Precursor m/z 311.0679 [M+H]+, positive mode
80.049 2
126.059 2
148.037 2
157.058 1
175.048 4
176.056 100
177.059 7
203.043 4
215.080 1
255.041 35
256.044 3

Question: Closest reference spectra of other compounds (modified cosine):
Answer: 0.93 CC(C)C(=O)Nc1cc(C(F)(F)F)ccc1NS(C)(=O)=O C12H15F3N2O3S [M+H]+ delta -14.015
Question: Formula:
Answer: C11H13F3N2O3S
Question: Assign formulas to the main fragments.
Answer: 255.041 C8H10F3N2O2S+, 203.043 C8H6F3N2O+, 175.048 C7H6F3N2+
Question: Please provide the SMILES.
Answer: CCC(=O)Nc1cc(C(F)(F)F)ccc1NS(C)(=O)=O
Question: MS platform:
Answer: Bruker timsTOF Pro 2
Question: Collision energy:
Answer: stepped 20/40/60 eV
Question: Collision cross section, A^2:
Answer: 164.0
